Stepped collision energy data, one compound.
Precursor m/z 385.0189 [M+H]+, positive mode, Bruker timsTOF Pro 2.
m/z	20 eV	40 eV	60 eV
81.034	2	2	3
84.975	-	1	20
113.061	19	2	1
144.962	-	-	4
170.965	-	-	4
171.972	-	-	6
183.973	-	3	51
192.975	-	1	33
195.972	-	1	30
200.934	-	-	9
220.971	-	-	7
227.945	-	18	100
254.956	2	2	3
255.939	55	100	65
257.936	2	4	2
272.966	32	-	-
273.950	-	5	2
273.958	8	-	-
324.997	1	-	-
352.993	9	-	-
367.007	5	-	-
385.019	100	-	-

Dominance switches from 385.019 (C16H15Cl2N2O3S+) to 227.945 (C9H4Cl2NS+) across the collision energy range.
Proposed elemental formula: C16H14Cl2N2O3S. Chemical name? methyl (1r,3r)-3-[2-(2,6-dichlorophenyl)-1,3-thiazole-4-amido]cyclobutane-1-carboxylate. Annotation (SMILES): C1C(NC(=O)c2csc(-c3c(Cl)cccc3Cl)n2)CC1C(=O)OC.
